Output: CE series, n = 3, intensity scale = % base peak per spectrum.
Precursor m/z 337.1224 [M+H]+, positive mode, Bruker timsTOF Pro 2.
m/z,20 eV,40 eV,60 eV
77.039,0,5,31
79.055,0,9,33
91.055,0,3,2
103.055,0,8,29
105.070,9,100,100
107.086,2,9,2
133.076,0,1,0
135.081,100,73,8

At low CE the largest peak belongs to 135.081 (C9H11O+); by high CE, 105.070 (C8H9+) is largest.
Question: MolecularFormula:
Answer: C16H20N2O4S
Question: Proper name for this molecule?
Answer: 2-[(2-methoxy-5-methylphenyl)methanesulfinyl]-N-(3-methyl-1,2-oxazol-5-yl)propanamide
Question: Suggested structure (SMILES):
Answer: COc1ccc(C)cc1CS(=O)C(C)C(=O)Nc1cc(C)no1
